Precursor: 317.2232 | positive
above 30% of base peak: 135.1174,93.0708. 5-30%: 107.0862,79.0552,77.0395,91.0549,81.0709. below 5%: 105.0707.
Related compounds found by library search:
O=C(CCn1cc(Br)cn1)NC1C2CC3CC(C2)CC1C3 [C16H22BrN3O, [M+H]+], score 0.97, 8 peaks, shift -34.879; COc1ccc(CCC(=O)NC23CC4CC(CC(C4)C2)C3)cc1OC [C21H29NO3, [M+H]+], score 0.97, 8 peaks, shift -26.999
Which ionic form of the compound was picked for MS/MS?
[M+H]+
Chemical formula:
C19H28N2O2
Top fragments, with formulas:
135.1174 C10H15+, 107.0862 C8H11+, 93.0708 C7H9+
Resolved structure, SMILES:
CC1OCCC1C(=O)N(CCC#N)C12CC3CC(CC(C3)C1)C2
Which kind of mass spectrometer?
Bruker timsTOF Pro 2
Energy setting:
60 eV
Collision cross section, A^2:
172.5
